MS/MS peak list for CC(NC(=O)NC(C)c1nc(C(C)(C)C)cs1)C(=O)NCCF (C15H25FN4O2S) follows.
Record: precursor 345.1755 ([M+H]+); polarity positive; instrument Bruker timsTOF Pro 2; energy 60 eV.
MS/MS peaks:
[
112.0219, int 8
125.0298, int 3
138.0379, int 15
152.0534, int 69
153.0609, int 87
168.0846, int 100
]
